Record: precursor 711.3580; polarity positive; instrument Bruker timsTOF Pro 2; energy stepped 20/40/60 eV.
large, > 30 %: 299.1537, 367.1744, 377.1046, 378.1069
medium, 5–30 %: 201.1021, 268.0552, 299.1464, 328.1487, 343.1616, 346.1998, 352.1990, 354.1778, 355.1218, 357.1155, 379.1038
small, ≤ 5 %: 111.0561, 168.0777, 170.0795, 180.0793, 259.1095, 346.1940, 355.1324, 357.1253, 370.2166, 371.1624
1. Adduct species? [2M+Na]+
2. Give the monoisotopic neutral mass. 344.1848
3. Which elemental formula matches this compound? C18H24N4O3
4. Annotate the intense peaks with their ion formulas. 367.1744 C18H24N4NaO3+, 180.0793 C11H11NNa+, 168.0777 C10H11NNa+
5. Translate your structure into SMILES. C(CCC(=O)Nc1ccc(-n2cc(CO)nn2)cc1)C1CCOCC1
